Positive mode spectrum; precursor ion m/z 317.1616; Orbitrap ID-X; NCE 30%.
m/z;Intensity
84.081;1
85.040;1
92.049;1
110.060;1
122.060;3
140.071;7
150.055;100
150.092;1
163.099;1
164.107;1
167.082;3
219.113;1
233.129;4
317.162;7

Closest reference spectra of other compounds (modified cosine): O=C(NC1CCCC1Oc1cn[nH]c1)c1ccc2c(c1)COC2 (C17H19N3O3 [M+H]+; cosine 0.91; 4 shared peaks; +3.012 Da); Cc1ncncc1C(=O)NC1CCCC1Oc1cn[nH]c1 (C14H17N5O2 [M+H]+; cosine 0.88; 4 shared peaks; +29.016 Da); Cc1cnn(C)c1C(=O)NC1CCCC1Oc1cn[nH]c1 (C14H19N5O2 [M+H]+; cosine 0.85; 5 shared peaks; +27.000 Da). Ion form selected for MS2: [M+H]+. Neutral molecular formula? C16H20N4O3. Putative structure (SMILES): COc1cncc(C(=O)NC2CCCC2Oc2cn[nH]c2)c1C.
